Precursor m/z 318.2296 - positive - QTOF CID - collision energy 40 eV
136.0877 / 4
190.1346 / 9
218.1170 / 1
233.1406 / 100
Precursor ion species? [M+H]+
Which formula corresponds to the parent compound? C17H27N5O
MS2 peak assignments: 233.1406 C12H17N4O+; 190.1346 C11H16N3+; 136.0877 C7H10N3+
SMILES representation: CCc1cc(N2CCC(NC(=O)N3CCCC3C)CC2)ncn1
